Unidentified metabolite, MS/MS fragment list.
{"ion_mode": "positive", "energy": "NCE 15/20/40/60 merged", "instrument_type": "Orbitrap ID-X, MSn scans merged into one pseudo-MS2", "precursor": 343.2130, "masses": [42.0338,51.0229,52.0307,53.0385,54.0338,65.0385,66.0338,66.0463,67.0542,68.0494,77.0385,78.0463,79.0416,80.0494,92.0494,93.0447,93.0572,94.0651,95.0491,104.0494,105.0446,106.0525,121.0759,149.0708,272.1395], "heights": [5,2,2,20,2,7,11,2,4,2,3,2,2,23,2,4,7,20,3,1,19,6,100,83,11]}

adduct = [M+H]+
neutral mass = 342.2056
precursor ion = C19H27N4O2+
formula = C19H26N4O2
smiles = Cc1ccc(C(CNC(=O)c2cnn(C)c2C2CC2)N2CCCC2)o1
